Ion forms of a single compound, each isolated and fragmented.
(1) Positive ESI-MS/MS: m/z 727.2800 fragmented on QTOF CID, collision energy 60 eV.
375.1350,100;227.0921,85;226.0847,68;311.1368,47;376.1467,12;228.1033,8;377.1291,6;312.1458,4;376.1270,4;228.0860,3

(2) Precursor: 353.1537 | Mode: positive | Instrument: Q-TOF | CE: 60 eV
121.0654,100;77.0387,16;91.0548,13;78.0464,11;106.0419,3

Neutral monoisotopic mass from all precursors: 352.1454 from 727.2800 as [2M+Na]+; 352.1464 from 353.1537 as [M+H]+.
Q: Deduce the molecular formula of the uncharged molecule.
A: C17H24N2O4S
Q: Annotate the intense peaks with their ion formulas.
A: from the [M+H]+ precursor, 121.0654 C8H9O+, 106.0419 C7H6O+, 91.0548 C7H7+, 78.0464 C6H6+, 77.0387 C6H5+
Q: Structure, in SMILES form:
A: c1cc(CN2CC(C(=O)NC(C)CS(C)=O)CC2=O)ccc1OC
Q: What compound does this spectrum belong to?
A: N-(1-methanesulfinylpropan-2-yl)-1-[(4-methoxyphenyl)methyl]-5-oxopyrrolidine-3-carboxamide
